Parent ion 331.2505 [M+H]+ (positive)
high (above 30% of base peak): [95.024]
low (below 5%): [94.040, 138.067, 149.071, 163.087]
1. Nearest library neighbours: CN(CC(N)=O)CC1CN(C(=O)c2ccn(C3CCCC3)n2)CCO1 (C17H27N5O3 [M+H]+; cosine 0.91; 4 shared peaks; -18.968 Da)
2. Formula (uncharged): C19H30N4O
3. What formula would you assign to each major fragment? 95.024 C4H3N2O+
4. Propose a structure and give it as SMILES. CC1CN(C(=O)c2ccnn2C2CCCC2)CCN(C2CCC2)C1
5. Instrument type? Bruker timsTOF Pro 2
6. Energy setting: 60 eV
7. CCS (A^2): 180.1
